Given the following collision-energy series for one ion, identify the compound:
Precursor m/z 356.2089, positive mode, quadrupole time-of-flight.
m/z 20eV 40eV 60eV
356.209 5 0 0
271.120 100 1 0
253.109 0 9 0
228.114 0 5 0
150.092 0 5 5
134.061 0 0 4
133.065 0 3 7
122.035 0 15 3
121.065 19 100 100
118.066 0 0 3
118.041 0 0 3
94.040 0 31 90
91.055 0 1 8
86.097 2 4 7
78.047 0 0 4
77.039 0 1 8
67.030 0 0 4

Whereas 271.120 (C14H15N4O2+) is the most intense fragment under gentle conditions, 121.065 (C8H9O+) prevails under harsh ones.
Question: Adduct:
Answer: [M+H]+
Question: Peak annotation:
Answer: 271.120 C14H15N4O2+; 122.035 C5H4N3O+; 121.065 C8H9O+; 94.040 C4H4N3+
Question: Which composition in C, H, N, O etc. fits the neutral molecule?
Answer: C19H25N5O2
Question: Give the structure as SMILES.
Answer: COc1ccc(C(CNC(=O)c2nccnc2N)N2CCCCC2)cc1
